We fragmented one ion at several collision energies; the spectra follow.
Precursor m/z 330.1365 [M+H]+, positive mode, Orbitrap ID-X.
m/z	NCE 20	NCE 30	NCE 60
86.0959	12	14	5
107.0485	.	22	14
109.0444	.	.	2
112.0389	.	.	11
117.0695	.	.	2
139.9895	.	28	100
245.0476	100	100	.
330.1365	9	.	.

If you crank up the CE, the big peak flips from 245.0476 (C13H10ClN2O+) to 139.9895 (C6H3ClNO+).
Note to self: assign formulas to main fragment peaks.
245.0476 C13H10ClN2O+; 139.9895 C6H3ClNO+; 86.0959 C5H12N+
Candidate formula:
C18H20ClN3O
Which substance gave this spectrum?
2-chloro-N-[4-(1-piperidinylmethyl)phenyl]nicotinamide
Enter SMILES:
O=C(Nc1ccc(CN2CCCCC2)cc1)c1cccnc1Cl
